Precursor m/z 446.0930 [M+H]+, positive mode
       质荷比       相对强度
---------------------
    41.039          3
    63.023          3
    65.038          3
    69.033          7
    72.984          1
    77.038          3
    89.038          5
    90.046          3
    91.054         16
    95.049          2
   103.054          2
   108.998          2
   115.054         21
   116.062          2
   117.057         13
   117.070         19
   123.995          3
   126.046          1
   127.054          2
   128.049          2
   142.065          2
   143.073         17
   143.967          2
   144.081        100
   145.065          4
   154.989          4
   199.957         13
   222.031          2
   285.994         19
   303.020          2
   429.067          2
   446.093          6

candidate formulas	C9H20ClF4N9OS2 (+0.1 ppm), C16H21Cl2N7O2S (+0.6 ppm), C21H20ClN3O4S (-1.3 ppm); 152 CHNOPSFCl formulas within 5 ppm
formula	C21H20ClN3O4S
precursor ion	C21H21ClN3O4S+
rdbe	13
smiles	CC1CS(=O)(=O)N(c2ccc(C(=O)NCCc3c[nH]c4ccccc34)c(Cl)c2)C1=O
instrument	Orbitrap ID-X, MSn scans merged into one pseudo-MS2
collision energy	stepped or merged NCE 20/30/40/60
